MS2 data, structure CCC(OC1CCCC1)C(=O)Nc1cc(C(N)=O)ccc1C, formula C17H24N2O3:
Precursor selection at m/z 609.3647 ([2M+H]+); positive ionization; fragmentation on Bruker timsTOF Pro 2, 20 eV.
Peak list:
305.187   100 C17H25N2O3+ | 237.124   30 C12H17N2O3+ | 151.086   4 C8H11N2O+
CCS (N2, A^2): 259.6
